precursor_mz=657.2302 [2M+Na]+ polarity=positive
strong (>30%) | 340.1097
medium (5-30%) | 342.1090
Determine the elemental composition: C16H19N3O2S
Which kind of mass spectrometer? Bruker timsTOF Pro 2
Collision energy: 20/40/60 eV combined
Collision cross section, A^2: 242.7
